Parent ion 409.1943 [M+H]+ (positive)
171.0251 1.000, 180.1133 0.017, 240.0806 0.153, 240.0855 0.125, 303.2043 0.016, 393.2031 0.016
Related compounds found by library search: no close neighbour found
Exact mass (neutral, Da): 408.1861
Composition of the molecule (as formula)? C21H26F2N2O4
Key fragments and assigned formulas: 240.0855 C12H12F2NO2+, 171.0251 C8H5F2O2+
Which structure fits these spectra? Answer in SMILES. O=C(C1CCCN1C(=O)c1ccccc1OC(F)F)N1CC(C2CCOCC2)C1
Title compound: 1-[2-(difluoromethoxy)benzoyl]-2-[3-(oxan-4-yl)azetidine-1-carbonyl]pyrrolidine
MS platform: Bruker timsTOF Pro 2
CE: 40 eV
Collision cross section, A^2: 202.0
